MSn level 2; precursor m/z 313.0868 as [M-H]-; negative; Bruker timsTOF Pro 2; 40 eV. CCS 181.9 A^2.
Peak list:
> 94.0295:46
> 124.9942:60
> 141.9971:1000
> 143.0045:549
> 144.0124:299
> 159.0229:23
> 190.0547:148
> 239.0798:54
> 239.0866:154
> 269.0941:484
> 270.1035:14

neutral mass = 314.0936
fragments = 269.0941 C12H17N2O3S-; 239.0866 C11H15N2O2S-; 190.0547 C7H12NO3S-; 144.0124 C5H6NO2S-; 143.0045 C5H5NO2S-; 141.9971 C5H4NO2S-; 124.9942 C5H3NOS-; 94.0295 C5H4NO-
neutral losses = CO2 (carbon dioxide) to 269.0941
formula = C13H18N2O5S
smiles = Cn1cc(S(=O)(=O)N2CCC3(CCOC3)C2)cc1C(=O)O
